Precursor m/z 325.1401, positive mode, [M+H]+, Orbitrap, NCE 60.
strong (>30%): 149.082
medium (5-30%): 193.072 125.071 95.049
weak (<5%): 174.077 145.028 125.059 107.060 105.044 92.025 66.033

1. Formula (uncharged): C16H16N6O2
2. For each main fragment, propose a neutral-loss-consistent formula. 174.077 C8H8N5+, 149.082 C7H9N4+, 95.049 C6H7O+
3. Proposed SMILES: n12nc(C(=O)NN=Cc3cccc(OC)c3)nc1nc(C)cc2C
